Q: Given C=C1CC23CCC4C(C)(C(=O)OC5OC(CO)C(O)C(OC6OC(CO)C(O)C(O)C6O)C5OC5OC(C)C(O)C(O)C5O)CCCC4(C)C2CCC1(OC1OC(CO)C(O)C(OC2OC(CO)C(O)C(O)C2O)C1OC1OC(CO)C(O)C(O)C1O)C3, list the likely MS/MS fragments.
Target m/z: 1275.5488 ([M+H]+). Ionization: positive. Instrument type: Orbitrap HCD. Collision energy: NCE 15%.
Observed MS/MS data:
85.0280 (9) (C4H5O2+); 129.0544 (29) (C6H9O3+); 145.0492 (8) (C6H9O4+); 147.0650 (21) (C6H11O4+); 163.0600 (6) (C6H11O5+); 255.0864 (12); 273.0969 (34); 309.1181 (100); 319.2252 (5); 325.1129 (39); 471.1711 (28) (C18H31O14+)
